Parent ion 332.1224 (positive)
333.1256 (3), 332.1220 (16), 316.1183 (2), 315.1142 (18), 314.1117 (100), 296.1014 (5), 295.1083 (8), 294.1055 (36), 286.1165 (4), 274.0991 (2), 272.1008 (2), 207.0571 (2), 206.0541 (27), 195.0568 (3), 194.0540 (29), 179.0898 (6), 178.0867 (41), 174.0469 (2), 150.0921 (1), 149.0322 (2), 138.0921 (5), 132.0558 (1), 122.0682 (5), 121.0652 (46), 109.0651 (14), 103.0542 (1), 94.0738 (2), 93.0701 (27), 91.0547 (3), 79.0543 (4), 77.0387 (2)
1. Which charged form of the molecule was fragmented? [M+H]+
2. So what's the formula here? C14H16F3N3O3
3. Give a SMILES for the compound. O=C(O)C1CC12CCN(C(=O)Cn1ccc(C(F)(F)F)n1)CC2
4. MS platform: Bruker timsTOF Pro 2
5. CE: 20 eV
6. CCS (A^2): 170.2
